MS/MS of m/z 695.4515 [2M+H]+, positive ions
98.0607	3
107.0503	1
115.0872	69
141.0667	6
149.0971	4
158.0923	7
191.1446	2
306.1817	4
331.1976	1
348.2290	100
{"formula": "C19H29N3O3", "fragments": "348.2290 C19H30N3O3+, 306.1817 C16H24N3O3+, 158.0923 C6H12N3O2+, 149.0971 C10H13O+, 141.0667 C6H9N2O2+, 115.0872 C5H11N2O+", "smiles": "CC(CCc1ccc(OC(C)C)cc1)NC(=O)N1CCC(C(N)=O)C1", "instrument": "Bruker timsTOF Pro 2", "collision_energy": "40 eV", "ccs": "264.2"}
